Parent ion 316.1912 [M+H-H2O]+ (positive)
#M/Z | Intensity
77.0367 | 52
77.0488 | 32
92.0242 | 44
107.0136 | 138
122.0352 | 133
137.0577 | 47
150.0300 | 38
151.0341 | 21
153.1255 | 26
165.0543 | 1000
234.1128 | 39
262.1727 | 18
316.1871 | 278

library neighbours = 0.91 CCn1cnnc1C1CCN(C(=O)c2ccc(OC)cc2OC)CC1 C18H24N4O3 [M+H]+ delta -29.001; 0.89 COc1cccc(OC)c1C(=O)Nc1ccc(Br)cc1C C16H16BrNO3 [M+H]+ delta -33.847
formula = C19H27NO4
smiles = COc1cccc(OC)c1C(=O)N1CCCC1C1CCCCC1O
name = 2-[1-(2,6-dimethoxybenzoyl)pyrrolidin-2-yl]cyclohexan-1-ol
instrument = Bruker timsTOF Pro 2
collision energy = 20/40/60 eV combined
ccs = 170.3
